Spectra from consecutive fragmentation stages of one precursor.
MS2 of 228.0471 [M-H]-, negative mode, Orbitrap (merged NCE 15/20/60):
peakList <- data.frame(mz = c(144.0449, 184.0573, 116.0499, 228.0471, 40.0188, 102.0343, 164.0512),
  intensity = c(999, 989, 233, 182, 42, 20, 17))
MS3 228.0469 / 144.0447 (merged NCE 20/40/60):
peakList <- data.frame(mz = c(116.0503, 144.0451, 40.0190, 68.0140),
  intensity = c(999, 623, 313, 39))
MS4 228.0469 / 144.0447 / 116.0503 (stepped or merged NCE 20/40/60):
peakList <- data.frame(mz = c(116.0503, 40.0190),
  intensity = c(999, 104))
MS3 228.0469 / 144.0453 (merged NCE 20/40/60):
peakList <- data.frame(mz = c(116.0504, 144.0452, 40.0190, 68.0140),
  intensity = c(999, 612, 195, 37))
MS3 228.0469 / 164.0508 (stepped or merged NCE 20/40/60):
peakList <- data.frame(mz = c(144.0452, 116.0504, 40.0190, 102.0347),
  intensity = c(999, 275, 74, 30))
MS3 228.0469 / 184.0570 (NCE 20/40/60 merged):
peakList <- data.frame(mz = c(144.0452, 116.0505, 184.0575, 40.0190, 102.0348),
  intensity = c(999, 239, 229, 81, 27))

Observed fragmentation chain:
C10H8F2NO3-, minus CH2F2O2 gives C9H6NO-, minus CO gives C8H6N-
C10H8F2NO3-, minus CHFO2 gives C9H7FNO-
C10H8F2NO3-, minus CO2 gives C9H8F2NO-
Neutral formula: C10H9F2NO3. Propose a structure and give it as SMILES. CC(=O)Nc1ccccc1C(F)(F)C(=O)O. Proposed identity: 2-(2-acetamidophenyl)-2,2-difluoroacetic acid.
